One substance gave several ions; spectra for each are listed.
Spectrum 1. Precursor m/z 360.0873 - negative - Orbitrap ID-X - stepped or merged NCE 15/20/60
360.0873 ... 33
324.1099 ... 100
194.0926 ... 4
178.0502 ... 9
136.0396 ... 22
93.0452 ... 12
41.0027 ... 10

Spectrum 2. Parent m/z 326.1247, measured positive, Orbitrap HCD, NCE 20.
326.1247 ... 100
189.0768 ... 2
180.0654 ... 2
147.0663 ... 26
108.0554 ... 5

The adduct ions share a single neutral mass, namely 325.1179 from 360.0873 as [M+Cl]-; 325.1174 from 326.1247 as [M+H]+.
{"formula": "C16H15N5O3", "fragments": "from the [M+H]+ precursor, 147.0663 C7H7N4+", "smiles": "O=C(CCNc1cnc2cnccn12)Nc1ccc2c(c1)OCO2", "name": "N-(2H-1,3-BENZODIOXOL-5-YL)-3-({IMIDAZO[1,2-A]PYRAZIN-3-YL}AMINO)PROPANAMIDE"}
